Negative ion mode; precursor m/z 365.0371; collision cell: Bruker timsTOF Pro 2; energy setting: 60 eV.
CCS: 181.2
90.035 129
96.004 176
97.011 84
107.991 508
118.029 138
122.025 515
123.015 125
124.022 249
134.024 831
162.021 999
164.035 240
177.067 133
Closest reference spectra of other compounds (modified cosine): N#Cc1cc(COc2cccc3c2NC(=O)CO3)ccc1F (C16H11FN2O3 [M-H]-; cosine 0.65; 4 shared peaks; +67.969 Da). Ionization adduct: [M-H]-. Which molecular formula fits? C16H15ClN2O4S. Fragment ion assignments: 177.067 C9H9N2O2-, 164.035 C8H6NO3-, 162.021 C8H4NO3-, 134.024 C7H4NO2-, 122.025 C6H4NO2-, 118.029 C7H4NO-, 107.991 C5H2NS-, 96.004 C5H4S-. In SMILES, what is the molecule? CN(Cc1ccc(Cl)s1)C(=O)COc1cccc2c1NC(=O)CO2. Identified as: N-[(5-chlorothiophen-2-yl)methyl]-N-methyl-2-[(3-oxo-3,4-dihydro-2H-1,4-benzoxazin-5-yl)oxy]acetamide.
